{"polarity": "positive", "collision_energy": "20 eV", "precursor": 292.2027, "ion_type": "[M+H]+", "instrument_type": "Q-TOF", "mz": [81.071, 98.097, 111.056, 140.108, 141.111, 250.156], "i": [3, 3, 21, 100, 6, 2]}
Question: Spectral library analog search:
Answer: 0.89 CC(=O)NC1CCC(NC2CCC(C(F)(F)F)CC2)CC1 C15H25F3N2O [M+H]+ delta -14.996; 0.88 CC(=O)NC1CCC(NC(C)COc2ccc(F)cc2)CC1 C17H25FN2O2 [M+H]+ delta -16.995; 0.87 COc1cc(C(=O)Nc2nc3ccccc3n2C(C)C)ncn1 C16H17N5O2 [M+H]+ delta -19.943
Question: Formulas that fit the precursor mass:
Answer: C9H25N9S (+0.2 ppm), C16H25N3O2 (+2.6 ppm), C13H29N3O2S (-9.0 ppm), C11H23F2N7 (-9.9 ppm); 9 CHNOPSFCl formulas within 10 ppm
Question: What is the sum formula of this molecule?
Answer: C16H25N3O2
Question: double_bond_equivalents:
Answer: 6
Question: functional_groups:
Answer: amide, pyridine
Question: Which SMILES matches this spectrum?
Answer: CC(=O)NC1CCC(Nc2cccnc2OC(C)C)CC1
